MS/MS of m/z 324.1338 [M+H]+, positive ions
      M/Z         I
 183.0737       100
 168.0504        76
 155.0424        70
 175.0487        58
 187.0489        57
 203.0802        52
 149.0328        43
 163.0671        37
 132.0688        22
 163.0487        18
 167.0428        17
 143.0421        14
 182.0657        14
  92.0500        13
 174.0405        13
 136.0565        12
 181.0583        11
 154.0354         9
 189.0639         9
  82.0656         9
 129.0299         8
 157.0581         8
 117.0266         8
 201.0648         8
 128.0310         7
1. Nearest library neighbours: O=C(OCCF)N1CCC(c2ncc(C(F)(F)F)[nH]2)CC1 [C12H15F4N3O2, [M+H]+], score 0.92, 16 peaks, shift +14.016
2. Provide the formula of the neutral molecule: C13H17F4N3O2
3. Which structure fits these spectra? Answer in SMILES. N1(C(=O)OCCCF)CCC(c2ncc(C(F)(F)F)[nH]2)CC1
4. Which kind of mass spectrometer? Bruker timsTOF Pro 2
5. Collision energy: 60 eV
6. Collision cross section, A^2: 164.4
